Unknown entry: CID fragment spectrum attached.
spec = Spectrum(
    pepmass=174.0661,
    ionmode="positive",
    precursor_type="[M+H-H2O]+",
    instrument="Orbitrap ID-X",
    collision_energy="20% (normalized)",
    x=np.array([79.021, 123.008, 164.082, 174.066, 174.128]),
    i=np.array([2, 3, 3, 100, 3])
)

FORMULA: C9H9N3O2
SMILES: Cc1cc(C)n2ncc(C(=O)O)c2n1
